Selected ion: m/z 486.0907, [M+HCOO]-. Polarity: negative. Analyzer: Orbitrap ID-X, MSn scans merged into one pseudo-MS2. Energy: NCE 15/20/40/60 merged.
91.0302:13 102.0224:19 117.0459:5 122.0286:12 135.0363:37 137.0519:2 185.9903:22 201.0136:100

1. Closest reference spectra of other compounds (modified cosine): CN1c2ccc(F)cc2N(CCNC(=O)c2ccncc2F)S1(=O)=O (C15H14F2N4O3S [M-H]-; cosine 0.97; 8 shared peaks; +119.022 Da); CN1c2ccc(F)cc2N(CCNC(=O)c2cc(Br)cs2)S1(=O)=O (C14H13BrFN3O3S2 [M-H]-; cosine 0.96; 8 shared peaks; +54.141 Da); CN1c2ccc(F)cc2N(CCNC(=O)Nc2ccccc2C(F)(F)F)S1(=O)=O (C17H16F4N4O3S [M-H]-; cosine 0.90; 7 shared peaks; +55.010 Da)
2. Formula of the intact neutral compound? C19H21ClFN3O4S
3. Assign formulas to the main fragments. 201.0136 C7H6FN2O2S-; 135.0363 C7H4FN2-; 117.0459 C7H5N2-
4. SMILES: CN1c2ccc(F)cc2N(CCNC(=O)C(C)(C)Oc2ccc(Cl)cc2)S1(=O)=O
